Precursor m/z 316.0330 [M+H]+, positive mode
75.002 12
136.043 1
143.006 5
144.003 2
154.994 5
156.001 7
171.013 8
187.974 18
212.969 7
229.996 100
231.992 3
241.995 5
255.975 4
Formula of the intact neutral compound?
C12H11ClFN3O2S
Can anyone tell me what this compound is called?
N-[5-(2-chloro-6-fluorophenyl)-1,3,4-thiadiazol-2-yl]-3-methoxypropanamide
Write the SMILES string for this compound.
COCCC(=O)Nc1nnc(-c2c(F)cccc2Cl)s1
Instrument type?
Bruker timsTOF Pro 2
Energy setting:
40 eV
